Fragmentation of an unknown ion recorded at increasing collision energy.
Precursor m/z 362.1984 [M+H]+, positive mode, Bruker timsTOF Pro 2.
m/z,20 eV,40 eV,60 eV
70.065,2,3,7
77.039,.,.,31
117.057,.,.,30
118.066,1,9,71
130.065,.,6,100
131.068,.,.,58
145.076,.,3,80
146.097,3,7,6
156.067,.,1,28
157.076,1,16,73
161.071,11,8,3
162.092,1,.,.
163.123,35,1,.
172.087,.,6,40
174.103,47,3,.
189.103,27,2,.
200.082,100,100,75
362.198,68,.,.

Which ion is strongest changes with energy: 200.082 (C11H10N3O+) at the low end, 130.065 (C9H8N+) at the high end.
{"formula": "C21H23N5O", "smiles": "Cc1c(NC(=O)N2CCC(Nc3ccccc3)C2)cnn1-c1ccccc1"}
